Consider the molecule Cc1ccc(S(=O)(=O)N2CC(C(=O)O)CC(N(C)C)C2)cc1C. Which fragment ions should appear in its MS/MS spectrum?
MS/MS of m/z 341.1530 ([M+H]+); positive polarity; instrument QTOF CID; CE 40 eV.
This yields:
strong (>30%): 105.0707 [C8H9+] 169.0328 [C8H9O2S+]
medium (5-30%): 82.0660 [C5H8N+] 110.0610 [C6H8NO+] 127.0636 [C6H9NO2+] 142.0507 250.0896 [C13H16NO2S+]
weak (<5%): 79.0554 [C6H7+] 80.0507 [C5H6N+] 103.0552 [C8H7+] 133.0769 [C8H9N2+] 296.0958 [C14H18NO4S+]
